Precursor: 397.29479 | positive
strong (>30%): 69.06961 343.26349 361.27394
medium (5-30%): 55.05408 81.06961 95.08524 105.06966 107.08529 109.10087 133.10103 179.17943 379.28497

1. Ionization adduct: [M+H]+
2. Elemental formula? C23H40O5
3. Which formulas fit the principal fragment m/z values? 361.27394 C23H37O3+; 343.26349 C23H35O2+; 69.06961 C5H9+
4. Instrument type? Orbitrap ID-X
5. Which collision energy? NCE 15/20/60 merged
